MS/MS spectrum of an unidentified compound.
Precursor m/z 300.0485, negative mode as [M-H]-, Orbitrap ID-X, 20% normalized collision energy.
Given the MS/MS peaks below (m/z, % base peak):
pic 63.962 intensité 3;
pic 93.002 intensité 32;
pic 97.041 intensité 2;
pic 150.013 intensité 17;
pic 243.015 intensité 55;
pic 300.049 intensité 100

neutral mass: 301.0555
precursor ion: C11H14N3O3S2-
formula: C11H15N3O3S2
smiles: CCc1nnc(-c2cc(NS(=O)(=O)CC)c(C)s2)o1
name: N-[5-(5-ETHYL-1,3,4-OXADIAZOL-2-YL)-2-METHYLTHIOPHEN-3-YL]ETHANE-1-SULFONAMIDE
